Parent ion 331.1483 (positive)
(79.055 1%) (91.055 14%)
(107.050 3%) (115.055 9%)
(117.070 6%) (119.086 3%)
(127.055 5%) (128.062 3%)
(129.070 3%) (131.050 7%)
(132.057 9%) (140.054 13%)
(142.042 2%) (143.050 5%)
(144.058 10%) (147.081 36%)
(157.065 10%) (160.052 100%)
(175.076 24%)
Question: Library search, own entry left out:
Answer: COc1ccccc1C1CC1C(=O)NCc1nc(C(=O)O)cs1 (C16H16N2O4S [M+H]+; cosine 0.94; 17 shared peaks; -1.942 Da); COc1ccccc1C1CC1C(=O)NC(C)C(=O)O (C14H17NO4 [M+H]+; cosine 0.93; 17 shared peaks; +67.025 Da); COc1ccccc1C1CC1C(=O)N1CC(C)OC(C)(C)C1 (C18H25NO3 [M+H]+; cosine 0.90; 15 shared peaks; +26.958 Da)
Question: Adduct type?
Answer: [M+H]+
Question: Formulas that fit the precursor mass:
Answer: C13H25F3N2S2 (-0.3 ppm), C18H22N2O2S (+2.5 ppm), C8H23FN8OS2 (-3.0 ppm); 60 CHNOPSFCl formulas within 10 ppm
Question: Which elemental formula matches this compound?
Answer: C18H22N2O2S
Question: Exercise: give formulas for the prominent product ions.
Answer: 175.076 C11H11O2+, 160.052 C10H8O2+, 147.081 C10H11O+, 140.054 C7H10NS+, 91.055 C7H7+
Question: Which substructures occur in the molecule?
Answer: amide, methoxy, benzene ring, thiazole
Question: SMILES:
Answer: COc1ccccc1C1CC1C(=O)NCc1nc(C(C)C)cs1
Question: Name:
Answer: rac-(1R,2R)-2-(2-methoxyphenyl)-N-{[4-(propan-2-yl)-1,3-thiazol-2-yl]methyl}cyclopropane-1-carboxamide
Question: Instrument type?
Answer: Bruker timsTOF Pro 2
Question: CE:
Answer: 40 eV
Question: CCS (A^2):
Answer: 182.0
